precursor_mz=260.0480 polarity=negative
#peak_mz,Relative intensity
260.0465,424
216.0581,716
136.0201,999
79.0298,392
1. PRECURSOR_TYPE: [M-H]-
2. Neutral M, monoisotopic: 261.0550
3. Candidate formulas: C6H16ClN3O4S (+1.0 ppm), C12H8FN3O3 (+1.2 ppm), C9H15ClF3NS (-5.0 ppm), C8H17Cl2NO4 (+6.9 ppm), C7H17ClNO5P (+7.6 ppm); 34 CHNOPSFCl formulas within 10 ppm
4. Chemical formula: C12H8FN3O3
5. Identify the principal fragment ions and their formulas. 216.0581 C11H7FN3O-, 136.0201 C7H3FNO-, 79.0298 C4H3N2-
6. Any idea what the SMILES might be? O=C(Nc1ccc(F)c(C(=O)O)c1)c1cncnc1
7. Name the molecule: 2-fluoro-5-(pyrimidine-5-amido)benzoic acid
8. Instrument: Bruker timsTOF Pro 2
9. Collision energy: 20 eV
10. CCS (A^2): 160.7
